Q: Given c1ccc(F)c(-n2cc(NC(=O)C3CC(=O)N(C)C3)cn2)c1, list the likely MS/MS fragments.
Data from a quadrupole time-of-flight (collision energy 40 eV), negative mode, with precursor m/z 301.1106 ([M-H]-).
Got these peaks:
120.0253  26 / 124.0393  20 / 148.0438  36 / 149.0522  100 / 159.0365  21 / 175.0319  32 / 179.0693  19 / 182.0359  23
Ion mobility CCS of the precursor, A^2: 176.0
